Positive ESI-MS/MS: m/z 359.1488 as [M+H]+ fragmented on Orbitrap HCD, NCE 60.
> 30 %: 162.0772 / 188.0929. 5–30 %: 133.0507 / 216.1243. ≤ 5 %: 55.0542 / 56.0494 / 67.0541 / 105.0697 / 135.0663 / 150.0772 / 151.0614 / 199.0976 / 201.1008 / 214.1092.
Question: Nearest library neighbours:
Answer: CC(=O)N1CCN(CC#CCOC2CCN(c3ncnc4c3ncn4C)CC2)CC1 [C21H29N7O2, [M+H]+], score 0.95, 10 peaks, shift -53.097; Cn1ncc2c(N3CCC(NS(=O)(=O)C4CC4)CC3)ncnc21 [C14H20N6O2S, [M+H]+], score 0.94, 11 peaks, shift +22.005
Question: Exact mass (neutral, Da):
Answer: 358.1421
Question: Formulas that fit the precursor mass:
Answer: C16H19ClN8 (-1.7 ppm), C15H31ClO3S2 (+3.4 ppm), C13H19FN6O5 (+4.0 ppm), C12H20FN8O2P (-4.4 ppm), C10H24Cl2N8O2 (+4.5 ppm); 41 CHNOPSFCl formulas within 5 ppm
Question: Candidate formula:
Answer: C16H19ClN8
Question: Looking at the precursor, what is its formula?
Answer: C16H20ClN8+
Question: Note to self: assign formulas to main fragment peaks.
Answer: 216.1243 C11H14N5+, 188.0929 C9H10N5+, 162.0772 C7H8N5+, 135.0663 C6H7N4+, 133.0507 C6H5N4+
Question: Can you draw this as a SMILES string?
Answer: CN(c1ncc(Cl)cn1)C1CCN(c2ncnc3c2ncn3C)CC1
